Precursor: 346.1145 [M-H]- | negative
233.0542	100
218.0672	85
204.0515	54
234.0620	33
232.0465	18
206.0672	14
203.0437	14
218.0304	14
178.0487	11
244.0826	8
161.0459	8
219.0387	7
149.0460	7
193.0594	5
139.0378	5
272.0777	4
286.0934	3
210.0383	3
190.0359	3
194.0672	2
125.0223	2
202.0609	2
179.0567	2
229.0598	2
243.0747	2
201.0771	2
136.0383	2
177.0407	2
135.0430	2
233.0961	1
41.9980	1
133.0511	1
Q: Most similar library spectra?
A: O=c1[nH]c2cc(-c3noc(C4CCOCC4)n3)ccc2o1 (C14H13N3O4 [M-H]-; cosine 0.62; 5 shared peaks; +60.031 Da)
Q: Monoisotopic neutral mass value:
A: 347.1230
Q: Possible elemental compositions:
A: C16H24ClFNO2P (+0.2 ppm), C17H24Cl2FNO (-0.4 ppm), C9H22ClN5O7 (+2.9 ppm), C15H17N5O5 (-3.4 ppm), C15H23ClFN3OS (-4.8 ppm); 35 CHNOPSFCl formulas within 5 ppm
Q: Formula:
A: C15H17N5O5
Q: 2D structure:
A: COC(=O)Cn1c(NCc2ccco2)nc2c1c(=O)n(C)c(=O)n2C
Q: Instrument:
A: Orbitrap ID-X
Q: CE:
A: NCE 60
